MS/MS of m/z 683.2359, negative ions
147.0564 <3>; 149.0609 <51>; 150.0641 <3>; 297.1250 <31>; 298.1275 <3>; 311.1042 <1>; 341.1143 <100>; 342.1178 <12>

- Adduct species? [2M-H]-
- Predicted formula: C18H18N2O5
- Assign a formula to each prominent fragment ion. 341.1143 C18H17N2O5-; 297.1250 C17H17N2O3-; 149.0609 C9H9O2-; 147.0564 C8H7N2O-
- Compute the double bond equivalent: 11
- Contained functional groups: carboxylic acid; amide; benzene ring; pyridine
- Structure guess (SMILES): CC(C)(CNC(=O)c1cccc(C(=O)O)n1)c1ccc2c(c1)OCO2
- Which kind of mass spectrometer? Bruker timsTOF Pro 2
- Energy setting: 40 eV
- CCS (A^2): 248.7
